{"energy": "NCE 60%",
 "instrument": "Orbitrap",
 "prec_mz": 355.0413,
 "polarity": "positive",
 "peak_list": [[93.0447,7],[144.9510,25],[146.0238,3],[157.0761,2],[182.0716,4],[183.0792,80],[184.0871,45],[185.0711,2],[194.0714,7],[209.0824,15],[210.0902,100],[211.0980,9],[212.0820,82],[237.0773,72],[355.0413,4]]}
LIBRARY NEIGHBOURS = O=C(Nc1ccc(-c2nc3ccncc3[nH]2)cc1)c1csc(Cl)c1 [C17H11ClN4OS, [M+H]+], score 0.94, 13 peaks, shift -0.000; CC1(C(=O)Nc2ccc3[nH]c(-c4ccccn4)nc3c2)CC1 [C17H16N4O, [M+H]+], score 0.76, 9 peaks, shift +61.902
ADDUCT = [M+H]+
FORMULA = C17H11ClN4OS
FRAGMENTS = 237.0773 C13H9N4O+; 209.0824 C12H9N4+; 144.9510 C5H2ClOS+
GROUPS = amide, benzene ring, pyridine, thiophene, imidazole, aryl chloride
SMILES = O=C(Nc1ccc(-c2nc3ccncc3[nH]2)cc1)c1cc(Cl)cs1
